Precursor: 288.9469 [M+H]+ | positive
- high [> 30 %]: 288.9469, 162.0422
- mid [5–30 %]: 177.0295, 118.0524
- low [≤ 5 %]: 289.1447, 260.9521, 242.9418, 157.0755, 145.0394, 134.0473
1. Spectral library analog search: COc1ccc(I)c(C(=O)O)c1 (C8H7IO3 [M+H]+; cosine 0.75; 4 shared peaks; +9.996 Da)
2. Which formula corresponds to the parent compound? C8H5IN2O2
3. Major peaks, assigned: 162.0422 C8H6N2O2+; 145.0394 C8H5N2O+; 118.0524 C7H6N2+
4. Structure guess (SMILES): O=C(O)c1cnc2c(I)c[nH]c2c1
5. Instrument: Orbitrap ID-X
6. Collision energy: NCE 45
